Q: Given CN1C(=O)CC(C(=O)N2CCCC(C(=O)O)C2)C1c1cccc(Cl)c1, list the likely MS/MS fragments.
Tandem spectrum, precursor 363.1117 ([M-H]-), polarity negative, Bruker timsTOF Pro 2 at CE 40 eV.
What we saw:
98.023:7 / 128.073:22 [C6H10NO2-] / 138.094:6 [C8H12NO-] / 151.033:7 [C9H8Cl-] / 165.077:5 / 166.088:100 [C9H12NO2-]
252.037:5 / 262.101:18 [C15H17ClNO-] / 319.122:14 [C17H20ClN2O2-]
